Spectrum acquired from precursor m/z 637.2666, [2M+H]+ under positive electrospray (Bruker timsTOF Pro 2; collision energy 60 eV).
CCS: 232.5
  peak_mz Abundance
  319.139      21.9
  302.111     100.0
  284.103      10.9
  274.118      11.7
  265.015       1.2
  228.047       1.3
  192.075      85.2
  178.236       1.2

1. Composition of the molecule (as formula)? C13H17F3N4O2
2. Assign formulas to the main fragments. 302.111 C13H15F3N3O2+
3. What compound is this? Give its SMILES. C1(CN)CCC(C(=O)N2CCc3[nH]nc(C(F)(F)F)c3C2)O1
